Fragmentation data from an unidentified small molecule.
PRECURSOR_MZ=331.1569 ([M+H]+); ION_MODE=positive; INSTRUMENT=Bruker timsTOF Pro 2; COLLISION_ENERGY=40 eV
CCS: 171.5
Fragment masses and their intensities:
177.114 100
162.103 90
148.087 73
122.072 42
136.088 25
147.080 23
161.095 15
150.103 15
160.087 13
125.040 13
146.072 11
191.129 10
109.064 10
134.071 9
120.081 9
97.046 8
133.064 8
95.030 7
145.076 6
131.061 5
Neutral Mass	330.1492
Precursor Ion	C17H20FN4O2+
Fragments	177.114 C9H13N4+; 162.103 C9H12N3+; 148.087 C8H10N3+
Formula	C17H19FN4O2
Rdbe	10
Groups	amide, aniline nitrogen, benzene ring, piperidine, pyrimidine, aryl fluoride
Smiles	Nc1nccc(C2CCCN(C(=O)COc3ccc(F)cc3)C2)n1
